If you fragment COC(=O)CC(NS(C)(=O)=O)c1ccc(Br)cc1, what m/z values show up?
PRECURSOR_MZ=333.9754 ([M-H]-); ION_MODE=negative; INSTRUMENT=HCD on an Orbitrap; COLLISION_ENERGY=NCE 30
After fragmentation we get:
big peaks (over 30%): 41.003 [C2HO-],73.029 [C3H5O2-]
mid-size peaks (5 to 30%): 78.918 [Br-],78.985 [CH3O2S-],93.996 [CH4NO2S-]
small peaks (up to 5%): 63.962 [O2S-]
